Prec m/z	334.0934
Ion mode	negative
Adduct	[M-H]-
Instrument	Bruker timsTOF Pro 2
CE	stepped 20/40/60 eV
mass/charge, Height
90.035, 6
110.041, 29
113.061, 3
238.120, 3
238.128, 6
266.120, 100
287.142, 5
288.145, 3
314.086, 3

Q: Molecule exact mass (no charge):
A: 335.1003
Q: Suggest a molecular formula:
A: C14H19F2NO4S
Q: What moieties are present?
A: alcohol, sulfonamide, benzene ring, aryl fluoride
Q: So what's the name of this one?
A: 1-(2,6-difluorophenyl)-N-{[4-(hydroxymethyl)oxan-4-yl]methyl}methanesulfonamide
Q: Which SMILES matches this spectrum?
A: O=S(=O)(Cc1c(F)cccc1F)NCC1(CO)CCOCC1
